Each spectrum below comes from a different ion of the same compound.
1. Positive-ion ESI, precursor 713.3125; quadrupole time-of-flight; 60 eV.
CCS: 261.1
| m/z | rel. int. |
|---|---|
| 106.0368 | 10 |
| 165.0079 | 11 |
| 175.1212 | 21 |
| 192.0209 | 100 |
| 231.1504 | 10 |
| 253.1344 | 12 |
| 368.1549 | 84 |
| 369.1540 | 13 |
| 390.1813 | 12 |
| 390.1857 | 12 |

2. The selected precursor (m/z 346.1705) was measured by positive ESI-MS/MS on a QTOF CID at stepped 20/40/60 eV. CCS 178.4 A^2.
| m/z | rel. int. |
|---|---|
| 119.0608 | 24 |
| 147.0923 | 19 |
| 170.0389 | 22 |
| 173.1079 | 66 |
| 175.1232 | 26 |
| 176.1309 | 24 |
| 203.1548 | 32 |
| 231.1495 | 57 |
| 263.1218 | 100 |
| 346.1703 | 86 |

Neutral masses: 345.1616 from 713.3125 as [2M+Na]+; 345.1632 from 346.1705 as [M+H]+.
- Formula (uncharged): C17H23N5OS
- Which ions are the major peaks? from the [M+H]+ precursor, 263.1218 C14H19N2OS+, 231.1495 C14H19N2O+, 203.1548 C13H19N2+, 175.1232 C11H15N2+, 173.1079 C11H13N2+
- Identify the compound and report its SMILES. N(C(=O)C(C)Sc1nncn1C)c1ccccc1N1CCCCC1
